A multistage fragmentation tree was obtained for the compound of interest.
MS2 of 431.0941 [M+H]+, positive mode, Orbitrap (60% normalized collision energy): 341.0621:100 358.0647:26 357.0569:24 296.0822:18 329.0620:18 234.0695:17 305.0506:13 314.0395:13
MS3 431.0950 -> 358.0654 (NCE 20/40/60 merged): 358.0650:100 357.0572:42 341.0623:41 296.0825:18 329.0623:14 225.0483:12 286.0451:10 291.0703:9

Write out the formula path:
C20H20ClN4O3S+ -(ClH8NO)-> C20H12N3O2S+
FORMULA	C20H19ClN4O3S
SMILES	COC(=O)CC1N=C(c2ccc(Cl)cc2)c2c(sc(CO)c2C)-n2c(C)nnc21
